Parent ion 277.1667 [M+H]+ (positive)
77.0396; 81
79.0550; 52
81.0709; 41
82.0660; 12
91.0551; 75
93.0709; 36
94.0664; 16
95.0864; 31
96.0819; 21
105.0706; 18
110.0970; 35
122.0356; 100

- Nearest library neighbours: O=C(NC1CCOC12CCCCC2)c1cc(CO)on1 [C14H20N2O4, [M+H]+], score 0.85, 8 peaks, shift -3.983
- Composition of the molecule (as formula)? C14H20N4O2
- Assigned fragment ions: 122.0356 C5H4N3O+, 91.0551 C7H7+, 81.0709 C6H9+, 79.0550 C6H7+, 77.0396 C6H5+
- 2D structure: O=C(Nc1cccnn1)N1CCC2(CCOCC2)CC1
- Instrument: Bruker timsTOF Pro 2
- CE: 60 eV
- CCS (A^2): 168.7
